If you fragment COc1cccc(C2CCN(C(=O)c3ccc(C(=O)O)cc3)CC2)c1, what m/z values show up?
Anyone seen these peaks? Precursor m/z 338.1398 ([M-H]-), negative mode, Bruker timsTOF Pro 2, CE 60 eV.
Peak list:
77.041 0.15 (C6H5-)
92.025 0.10 (C6H4O-)
93.034 0.05 (C6H5O-)
94.029 0.06
102.035 0.05 (C7H4N-)
117.071 0.08 (C9H9-)
119.050 1.00 (C8H7O-)
132.058 0.11 (C9H8O-)
134.061 0.07 (C8H8NO-)
144.045 0.17 (C9H6NO-)
145.066 0.14 (C10H9O-)
146.062 0.17 (C9H8NO-)
147.081 0.16 (C10H11O-)
168.079 0.05
170.060 0.08 (C11H8NO-)
174.093 0.40 (C11H12NO-)
195.082 0.05
223.076 0.10
278.118 0.06 (C18H16NO2-)
280.135 0.08 (C18H18NO2-)
Ion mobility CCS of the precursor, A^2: 200.9
